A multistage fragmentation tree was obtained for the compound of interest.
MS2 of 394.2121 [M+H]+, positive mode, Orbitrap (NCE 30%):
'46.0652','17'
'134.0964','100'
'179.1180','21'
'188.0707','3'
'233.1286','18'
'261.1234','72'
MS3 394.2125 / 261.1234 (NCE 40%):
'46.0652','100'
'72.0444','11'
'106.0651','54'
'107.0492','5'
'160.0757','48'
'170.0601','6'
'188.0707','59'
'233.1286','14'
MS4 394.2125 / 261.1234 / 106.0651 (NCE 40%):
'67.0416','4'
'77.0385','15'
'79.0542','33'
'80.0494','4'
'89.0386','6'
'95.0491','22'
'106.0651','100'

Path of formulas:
C23H28N3O3+, minus C9H11N gives C14H17N2O3+, minus C7H9NO3 gives C7H8N+
{"formula": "C23H27N3O3", "smiles": "CCc1ccccc1N1CC(C(=O)Nc2ccc(CC(=O)N(C)C)cc2)CC1=O", "name": "N-{4-[(dimethylcarbamoyl)methyl]phenyl}-1-(2-ethylphenyl)-5-oxopyrrolidine-3-carboxamide"}
